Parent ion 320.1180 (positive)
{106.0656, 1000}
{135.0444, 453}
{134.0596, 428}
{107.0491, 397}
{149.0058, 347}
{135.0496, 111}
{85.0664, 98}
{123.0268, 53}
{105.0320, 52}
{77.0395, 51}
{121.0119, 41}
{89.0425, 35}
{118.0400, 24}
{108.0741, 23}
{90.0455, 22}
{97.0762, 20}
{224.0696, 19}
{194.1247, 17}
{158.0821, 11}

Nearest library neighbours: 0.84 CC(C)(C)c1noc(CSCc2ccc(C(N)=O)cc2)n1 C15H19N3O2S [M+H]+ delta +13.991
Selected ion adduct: [M+H]+
Formulas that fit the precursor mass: C14H17N5O2S (+1.3 ppm), C13H19ClFN3O3 (+2.6 ppm), C11H15F6N3O (-3.8 ppm), C9H17F4N5OS (+5.4 ppm), C13H22Cl2F3N (+8.1 ppm); 52 CHNOPSFCl formulas within 10 ppm
Which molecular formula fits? C14H17N5O2S
What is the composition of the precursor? C14H18N5O2S+
Interpret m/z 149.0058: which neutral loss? C6H13N5O
Structure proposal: NC(=O)c1ccc(CSc2nnnn2C2CCOCC2)cc1
Which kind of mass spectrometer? Bruker timsTOF Pro 2
Energy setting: 40 eV
CCS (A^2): 175.2
